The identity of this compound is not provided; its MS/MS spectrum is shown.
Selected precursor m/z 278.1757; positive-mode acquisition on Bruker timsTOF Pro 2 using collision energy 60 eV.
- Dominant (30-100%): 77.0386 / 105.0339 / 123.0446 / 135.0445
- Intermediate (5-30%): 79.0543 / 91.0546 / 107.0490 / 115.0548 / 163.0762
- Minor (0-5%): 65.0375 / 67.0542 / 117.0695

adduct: [M+H]+
formula: C16H23NO3
smiles: CCC(C)(C)C(=O)NCc1ccc2c(c1)OCCCO2
